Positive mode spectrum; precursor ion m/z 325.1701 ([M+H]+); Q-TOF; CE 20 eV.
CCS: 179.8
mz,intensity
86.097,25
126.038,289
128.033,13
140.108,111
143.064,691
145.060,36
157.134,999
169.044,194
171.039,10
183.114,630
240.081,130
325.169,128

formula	C15H24N4O2S
fragments	183.114 C9H15N2O2+; 157.134 C8H17N2O+; 143.064 C6H11N2S+
smiles	CCc1cnc(CNC(=O)NCCC(=O)N2CCCCC2)s1
